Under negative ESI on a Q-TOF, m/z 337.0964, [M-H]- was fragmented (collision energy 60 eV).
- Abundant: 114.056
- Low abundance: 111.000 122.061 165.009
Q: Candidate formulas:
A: C16H19ClN2O4 (+1.0 ppm), C9H21F3N4O2S2 (-6.3 ppm), C15H19F4O2P (-6.5 ppm), C11H21F3O6S (+7.6 ppm); 80 CHNOPSFCl formulas within 10 ppm
Q: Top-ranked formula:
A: C16H19ClN2O4
Q: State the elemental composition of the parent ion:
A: C16H18ClN2O4-
Q: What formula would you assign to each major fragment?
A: 114.056 C5H8NO2-
Q: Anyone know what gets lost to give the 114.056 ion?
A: C11H10ClNO2
Q: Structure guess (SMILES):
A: CC(=O)NC(CC(=O)N1CCCC1C(=O)O)c1ccc(Cl)cc1
